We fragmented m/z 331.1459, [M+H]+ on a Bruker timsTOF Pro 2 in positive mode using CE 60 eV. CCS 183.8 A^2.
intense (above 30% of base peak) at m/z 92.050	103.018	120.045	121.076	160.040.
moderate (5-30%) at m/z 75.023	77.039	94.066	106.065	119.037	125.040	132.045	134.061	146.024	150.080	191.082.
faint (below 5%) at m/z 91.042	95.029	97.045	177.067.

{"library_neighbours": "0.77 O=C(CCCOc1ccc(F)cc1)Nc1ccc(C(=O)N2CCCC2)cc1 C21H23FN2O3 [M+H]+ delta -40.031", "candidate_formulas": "C18H19FN2O3 (+2.0 ppm), C13H19F5N2O2 (+5.9 ppm), C14H28Cl2O4 (+6.5 ppm), C13H22N4O4S (+7.4 ppm), C12H28Cl2N4S (-7.7 ppm); 58 CHNOPSFCl formulas within 10 ppm", "formula": "C18H19FN2O3", "fragments": "121.076 C7H9N2+; 120.045 C7H6NO+; 92.050 C6H6N+", "groups": "amide, benzene ring, aryl fluoride", "name": "4-[4-(2-fluorophenoxy)butanamido]-N-methylbenzamide", "smiles": "CNC(=O)c1ccc(NC(=O)CCCOc2ccccc2F)cc1"}
